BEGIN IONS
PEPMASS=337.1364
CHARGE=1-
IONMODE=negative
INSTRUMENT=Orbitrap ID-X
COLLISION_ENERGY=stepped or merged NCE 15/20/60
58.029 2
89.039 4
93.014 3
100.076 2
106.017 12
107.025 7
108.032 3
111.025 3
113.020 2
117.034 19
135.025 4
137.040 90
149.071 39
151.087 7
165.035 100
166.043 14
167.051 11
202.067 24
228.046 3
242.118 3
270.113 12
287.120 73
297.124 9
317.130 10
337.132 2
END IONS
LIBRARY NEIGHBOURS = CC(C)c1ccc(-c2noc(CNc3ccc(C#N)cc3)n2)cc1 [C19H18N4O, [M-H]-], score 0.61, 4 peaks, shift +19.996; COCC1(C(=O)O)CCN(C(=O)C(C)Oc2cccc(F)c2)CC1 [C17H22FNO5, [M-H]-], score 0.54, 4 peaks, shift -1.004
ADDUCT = [M-H]-
FORMULA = C17H20F2N2O3
FRAGMENTS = 317.130 C17H18FN2O3-; 297.124 C17H17N2O3-; 287.120 C16H16FN2O2-; 202.067 C12H9FNO-; 151.087 C8H11N2O-; 149.071 C8H9N2O-; 137.040 C8H6FO-; 106.017 C5H2N2O-
NEUTRAL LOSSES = FH (hydrogen fluoride) to 317.130
RDBE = 8
GROUPS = amide, lactam, benzene ring, aryl fluoride
SMILES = CC(C)N1C(=O)CCC1C(=O)NC1(c2c(F)cccc2F)COC1
